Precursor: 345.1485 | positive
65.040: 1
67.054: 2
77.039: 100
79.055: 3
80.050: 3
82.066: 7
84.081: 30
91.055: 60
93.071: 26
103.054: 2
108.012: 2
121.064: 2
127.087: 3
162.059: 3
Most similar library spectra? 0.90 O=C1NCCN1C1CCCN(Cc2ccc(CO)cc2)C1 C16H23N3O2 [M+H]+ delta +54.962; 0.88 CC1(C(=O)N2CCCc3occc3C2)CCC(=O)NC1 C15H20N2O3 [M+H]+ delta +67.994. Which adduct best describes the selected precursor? [M+H]+. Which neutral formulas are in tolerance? C15H24N2O5S (+1.8 ppm), C12H22F2N2O7 (+5.0 ppm), C14H27F2O3PS (+7.5 ppm), C11H17F5N6O (+8.2 ppm); 69 CHNOPSFCl formulas within 10 ppm. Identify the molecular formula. C15H24N2O5S. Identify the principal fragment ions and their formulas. 93.071 C7H9+; 91.055 C7H7+; 84.081 C5H10N+; 82.066 C5H8N+; 77.039 C6H5+. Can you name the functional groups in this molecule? carboxylic acid; amide; sulfonamide; pyrrolidine. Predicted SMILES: CS(=O)(=O)N1CCC(CNC(=O)C2(C(=O)O)CC3(CCC3)C2)C1. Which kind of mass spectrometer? Bruker timsTOF Pro 2. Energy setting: 60 eV. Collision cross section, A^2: 174.5.
